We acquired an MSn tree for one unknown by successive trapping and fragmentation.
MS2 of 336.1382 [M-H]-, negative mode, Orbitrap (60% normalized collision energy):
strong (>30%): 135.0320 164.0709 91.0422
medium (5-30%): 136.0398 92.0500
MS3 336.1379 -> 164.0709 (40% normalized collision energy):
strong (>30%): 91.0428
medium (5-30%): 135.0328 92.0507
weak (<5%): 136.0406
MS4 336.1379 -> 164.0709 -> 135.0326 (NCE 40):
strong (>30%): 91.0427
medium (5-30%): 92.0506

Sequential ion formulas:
C16H22N3O3S- -(C7H12N2OS)-> C9H10NO2- -(C2H5)-> C7H5NO2-
- So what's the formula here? C16H23N3O3S
- Identify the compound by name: ethyl 4-({[2-(morpholin-4-yl)ethyl]carbamothioyl}amino)benzoate
- What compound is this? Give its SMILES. N(CCN1CCOCC1)C(=S)Nc1ccc(C(=O)OCC)cc1
